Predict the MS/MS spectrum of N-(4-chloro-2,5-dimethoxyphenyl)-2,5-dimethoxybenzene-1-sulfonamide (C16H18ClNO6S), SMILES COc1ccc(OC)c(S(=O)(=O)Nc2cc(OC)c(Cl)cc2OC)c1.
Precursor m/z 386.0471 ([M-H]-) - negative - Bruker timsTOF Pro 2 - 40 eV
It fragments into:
#1 356.002 = 100% (C14H11ClNO6S-)
#2 261.991 = 12%
#3 234.981 = 7%
#4 292.037 = 6%
#5 108.022 = 4%
#6 265.027 = 3%
#7 119.001 = 3%
Collision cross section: 183.2
